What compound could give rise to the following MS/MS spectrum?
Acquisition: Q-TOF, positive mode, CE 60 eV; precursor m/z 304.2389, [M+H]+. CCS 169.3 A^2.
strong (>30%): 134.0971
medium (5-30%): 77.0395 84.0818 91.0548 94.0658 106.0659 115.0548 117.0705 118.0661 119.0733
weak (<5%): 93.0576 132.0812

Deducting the [M+H]+ adduct from the precursor gives 304.2389 - 1.0073 = 303.2316 Da.
Within 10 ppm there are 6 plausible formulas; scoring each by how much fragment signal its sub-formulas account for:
C18H29N3O +1.9 ppm, 100%
C15H30FN3O2 -1.9 ppm, 5%
C16H34NO2P -3.6 ppm, 5%
C17H34ClNO -4.2 ppm, 5%
C11H26FN9 +6.9 ppm, 18%
We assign C18H29N3O, which fits the MS/MS peaks best (+1.9 ppm; RDBE = 6).
MS2 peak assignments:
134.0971 C9H12N+, loss of C9H18N2O
119.0733 C8H9N+, loss of C10H21N2O
118.0661 C8H8N+, loss of C10H22N2O
117.0705 C9H9+, loss of C9H21N3O
115.0548 C9H7+, loss of C9H23N3O
106.0659 C7H8N+, loss of C11H22N2O
94.0658 C6H8N+, loss of C12H22N2O
84.0818 C5H10N+, loss of C13H20N2O; tetrahydropyridinium (piperidine type)
77.0395 C6H5+, loss of C12H25N3O; phenyl
Fragment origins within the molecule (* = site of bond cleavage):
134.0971 *C(C)(C)Nc1ccccc1
94.0658 *Nc1ccccc1
77.0395 *c1ccccc1
The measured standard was 2-methyl-2-(phenylamino)-1-{3-[(propan-2-yl)amino]piperidin-1-yl}propan-1-one (C18H29N3O), SMILES CC(C)NC1CCCN(C(=O)C(C)(C)Nc2ccccc2)C1.
